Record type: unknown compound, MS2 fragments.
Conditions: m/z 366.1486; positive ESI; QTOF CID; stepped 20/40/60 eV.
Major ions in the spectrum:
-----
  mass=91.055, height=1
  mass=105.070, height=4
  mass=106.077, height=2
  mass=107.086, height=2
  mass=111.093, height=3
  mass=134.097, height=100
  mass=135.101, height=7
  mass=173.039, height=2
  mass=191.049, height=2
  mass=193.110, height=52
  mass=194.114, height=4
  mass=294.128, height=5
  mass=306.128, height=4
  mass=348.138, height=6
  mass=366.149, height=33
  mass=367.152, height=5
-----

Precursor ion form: [M+H]+. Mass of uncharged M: 365.1409. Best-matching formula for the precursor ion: C17H24N3O4S+. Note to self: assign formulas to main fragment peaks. 348.138 C17H22N3O3S+; 193.110 C11H15NO2+; 134.097 C9H12N+. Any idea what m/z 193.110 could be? C11H15NO2+. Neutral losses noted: H2O (water) to 348.138. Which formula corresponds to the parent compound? C17H23N3O4S. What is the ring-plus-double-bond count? 8. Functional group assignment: carboxylic acid, aniline nitrogen, sulfonamide, benzene ring, imidazole. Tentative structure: c1(C)cc(C)cc(N(CCC(=O)O)S(=O)(=O)c2cn(CC)c(C)n2)c1.
